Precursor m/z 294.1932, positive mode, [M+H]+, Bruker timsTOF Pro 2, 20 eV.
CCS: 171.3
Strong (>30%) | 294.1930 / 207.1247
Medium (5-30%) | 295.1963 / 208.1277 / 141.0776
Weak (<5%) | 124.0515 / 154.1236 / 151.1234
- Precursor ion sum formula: C14H24N5O2+
- If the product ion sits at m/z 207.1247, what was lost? C4H9NO
- Molecular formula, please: C14H23N5O2
- Annotated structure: Cc1c(C(=O)NC2CCCC2N2CCC(O)C2)nnn1C
